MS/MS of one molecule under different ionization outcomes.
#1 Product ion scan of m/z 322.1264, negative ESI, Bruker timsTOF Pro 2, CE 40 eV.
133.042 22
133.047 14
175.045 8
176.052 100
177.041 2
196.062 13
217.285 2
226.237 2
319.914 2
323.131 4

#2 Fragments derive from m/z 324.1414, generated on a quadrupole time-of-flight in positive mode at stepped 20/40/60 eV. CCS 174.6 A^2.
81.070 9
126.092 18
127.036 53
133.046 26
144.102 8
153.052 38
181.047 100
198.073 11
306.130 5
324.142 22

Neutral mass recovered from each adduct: 323.1337 from 322.1264 as [M-H]-, 323.1341 from 324.1414 as [M+H]+.
Q: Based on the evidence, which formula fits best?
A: C17H19F2NO3
Q: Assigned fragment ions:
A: from the [M+H]+ precursor, 198.073 C10H10F2NO+, 181.047 C10H7F2O+, 153.052 C9H7F2+, 127.036 C7H5F2+, 126.092 C7H12NO+
Q: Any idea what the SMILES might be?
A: O=C(O)C1CCC(NC(=O)C2CC2c2c(F)cccc2F)CC1
